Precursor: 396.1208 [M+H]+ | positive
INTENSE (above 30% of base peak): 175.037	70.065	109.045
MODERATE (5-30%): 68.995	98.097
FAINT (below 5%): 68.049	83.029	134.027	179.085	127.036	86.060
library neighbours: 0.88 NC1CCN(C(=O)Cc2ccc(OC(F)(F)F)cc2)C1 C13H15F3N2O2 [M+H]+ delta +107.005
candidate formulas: C15H20F3N3O4S (+2.2 ppm), C12H25Cl2F2N5OS (+2.6 ppm), C26H15F2NO (+3.4 ppm), C12H22ClF4N5OS (-8.7 ppm); 154 CHNOPSFCl formulas within 10 ppm
formula: C15H20F3N3O4S
precursor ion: C15H21F3N3O4S+
fragments: 175.037 C8H6F3O+, 70.065 C4H8N+, 68.995 CF3+
groups: sulfonamide; urea; benzene ring; pyrrolidine; trifluoromethyl
smiles: c1cc(OC(F)(F)F)ccc1CNC(=O)N1CCC(S(=O)(=O)NCC)C1
instrument: Bruker timsTOF Pro 2
collision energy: 60 eV
ccs: 187.6
